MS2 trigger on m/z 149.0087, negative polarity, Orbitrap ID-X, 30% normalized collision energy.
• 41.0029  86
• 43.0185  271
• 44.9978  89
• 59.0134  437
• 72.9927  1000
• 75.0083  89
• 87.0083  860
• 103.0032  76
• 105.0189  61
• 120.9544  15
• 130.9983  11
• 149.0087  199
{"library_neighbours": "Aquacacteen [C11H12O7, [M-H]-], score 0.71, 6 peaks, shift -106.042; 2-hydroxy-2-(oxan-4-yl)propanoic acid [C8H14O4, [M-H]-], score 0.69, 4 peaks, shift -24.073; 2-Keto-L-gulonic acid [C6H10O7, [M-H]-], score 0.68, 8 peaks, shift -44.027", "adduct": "[M-H]-", "formula": "C4H6O6", "fragments": "87.0083 C3H3O3-; 72.9927 C2HO3-; 59.0134 C2H3O2-", "diagnostic_ions": "59.0134 = acetate or sugar cross-ring ion", "class": "Carbohydrates and carbohydrate conjugates", "smiles": "O=C(O)C(O)C(O)C(=O)O", "name": "Tartaric acid", "reported_from": "Punica granatum, Vitis vinifera and others"}
